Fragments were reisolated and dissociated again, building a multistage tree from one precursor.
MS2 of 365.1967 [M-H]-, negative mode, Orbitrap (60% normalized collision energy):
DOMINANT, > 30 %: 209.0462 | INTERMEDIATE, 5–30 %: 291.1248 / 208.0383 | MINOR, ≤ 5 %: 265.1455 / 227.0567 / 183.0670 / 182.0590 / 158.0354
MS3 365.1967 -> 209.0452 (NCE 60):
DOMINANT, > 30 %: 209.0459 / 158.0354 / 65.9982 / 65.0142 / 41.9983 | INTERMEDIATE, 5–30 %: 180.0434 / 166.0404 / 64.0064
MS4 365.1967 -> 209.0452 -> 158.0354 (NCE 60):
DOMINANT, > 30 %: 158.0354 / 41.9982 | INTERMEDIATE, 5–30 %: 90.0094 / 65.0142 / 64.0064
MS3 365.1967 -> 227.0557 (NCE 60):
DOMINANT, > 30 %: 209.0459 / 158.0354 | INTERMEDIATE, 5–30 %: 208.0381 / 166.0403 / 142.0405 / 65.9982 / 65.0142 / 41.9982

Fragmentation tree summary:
C21H25N4O2- -(C10H20O)-> C11H5N4O- -(C3HN)-> C8H4N3O-
C21H25N4O2- -(C10H18)-> C11H7N4O2-
Formula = C21H26N4O2
Smiles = CCC(C)OC(=O)c1c(N)n(C2CCCCC2)c2nc3ccccc3nc12
